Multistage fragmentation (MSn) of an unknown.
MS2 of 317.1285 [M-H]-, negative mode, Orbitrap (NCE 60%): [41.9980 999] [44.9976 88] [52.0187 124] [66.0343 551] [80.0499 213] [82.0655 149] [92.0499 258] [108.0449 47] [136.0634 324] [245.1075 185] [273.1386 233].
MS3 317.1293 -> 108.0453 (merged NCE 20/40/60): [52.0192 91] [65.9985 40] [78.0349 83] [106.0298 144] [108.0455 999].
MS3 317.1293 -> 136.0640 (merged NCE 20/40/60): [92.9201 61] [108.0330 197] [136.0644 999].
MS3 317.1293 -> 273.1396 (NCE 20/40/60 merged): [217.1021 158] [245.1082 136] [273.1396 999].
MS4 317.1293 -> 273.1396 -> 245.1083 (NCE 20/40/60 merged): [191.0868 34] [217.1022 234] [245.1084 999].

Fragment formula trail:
C20H17N2O2- -(C14H11NO)-> C6H6NO-
C20H17N2O2- -(C13H9O)-> C7H8N2O-
C20H17N2O2- -(CO2)-> C19H17N2- -(C2H4)-> C17H13N2-
1. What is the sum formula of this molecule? C20H18N2O2
2. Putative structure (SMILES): c1cccc(-c2ccc(C(=O)Nc3onc4c3CCCC4)cc2)c1
